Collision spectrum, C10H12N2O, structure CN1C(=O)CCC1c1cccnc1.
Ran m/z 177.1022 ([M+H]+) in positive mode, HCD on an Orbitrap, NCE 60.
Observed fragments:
intense (> 30 %): m/z 80.049
moderate (5–30 %): m/z 70.065 / 86.003 / 98.060
faint (≤ 5 %): m/z 42.034 / 53.038 / 118.065
